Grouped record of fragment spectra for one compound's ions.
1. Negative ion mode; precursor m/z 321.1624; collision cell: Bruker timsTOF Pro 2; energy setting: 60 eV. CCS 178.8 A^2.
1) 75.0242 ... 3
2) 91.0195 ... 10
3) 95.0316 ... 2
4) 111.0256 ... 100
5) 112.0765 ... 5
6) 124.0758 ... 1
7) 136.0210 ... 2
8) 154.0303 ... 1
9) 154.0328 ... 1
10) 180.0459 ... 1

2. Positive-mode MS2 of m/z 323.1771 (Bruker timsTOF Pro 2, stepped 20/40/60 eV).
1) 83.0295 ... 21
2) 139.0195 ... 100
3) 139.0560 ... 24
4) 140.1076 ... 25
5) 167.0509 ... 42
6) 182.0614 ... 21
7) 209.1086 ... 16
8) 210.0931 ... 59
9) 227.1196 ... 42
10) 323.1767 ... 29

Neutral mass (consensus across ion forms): 322.1697 from 321.1624 as [M-H]-, 322.1698 from 323.1771 as [M+H]+
1. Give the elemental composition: C17H23FN2O3
2. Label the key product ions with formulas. from the [M+H]+ precursor, 227.1196 C11H16FN2O2+; 210.0931 C11H13FNO2+; 167.0509 C9H8FO2+; 140.1076 C8H14NO+; 139.0195 C7H4FO2+
3. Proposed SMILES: CCOc1c(F)cccc1C(=O)NCCNC(=O)C1CCCC1
